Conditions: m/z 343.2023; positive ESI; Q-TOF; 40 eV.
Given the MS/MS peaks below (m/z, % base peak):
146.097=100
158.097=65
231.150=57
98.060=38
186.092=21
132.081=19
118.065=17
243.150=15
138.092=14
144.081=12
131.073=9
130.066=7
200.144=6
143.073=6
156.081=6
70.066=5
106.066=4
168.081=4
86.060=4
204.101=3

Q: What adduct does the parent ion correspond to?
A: [M+H]+
Q: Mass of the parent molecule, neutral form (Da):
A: 342.1943
Q: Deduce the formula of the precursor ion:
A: C20H27N2O3+
Q: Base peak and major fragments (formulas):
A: 231.150 C14H19N2O+, 158.097 C11H12N+, 146.097 C10H12N+
Q: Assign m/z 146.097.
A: C10H12N+
Q: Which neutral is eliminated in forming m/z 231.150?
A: C6H8O2
Q: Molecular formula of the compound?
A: C20H26N2O3
Q: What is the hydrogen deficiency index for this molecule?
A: 9
Q: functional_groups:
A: amide; lactam; benzene ring
Q: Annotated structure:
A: O=C1CCCN1CCC1CN(C(=O)COCC2CC2)c2ccccc21
Q: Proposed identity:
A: 1-(2-{1-[2-(cyclopropylmethoxy)acetyl]-2,3-dihydro-1H-indol-3-yl}ethyl)pyrrolidin-2-one
